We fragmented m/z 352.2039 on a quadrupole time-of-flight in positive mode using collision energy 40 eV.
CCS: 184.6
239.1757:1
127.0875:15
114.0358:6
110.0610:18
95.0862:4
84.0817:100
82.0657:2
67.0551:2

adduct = [M+H]+
neutral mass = 351.1958
candidate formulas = C18H26FN3O3 (+2.3 ppm), C16H31FNO4P (-2.4 ppm), C18H29N3O2S (-4.1 ppm), C13H27ClFN7O (+4.7 ppm), C16H23F2N7 (-4.8 ppm); 34 CHNOPSFCl formulas within 10 ppm
formula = C18H26FN3O3
smiles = CCC1CC(NC(=O)N2CCC(Oc3ncccc3F)CC2)CCO1
name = N-(2-ethyloxan-4-yl)-4-[(3-fluoropyridin-2-yl)oxy]piperidine-1-carboxamide
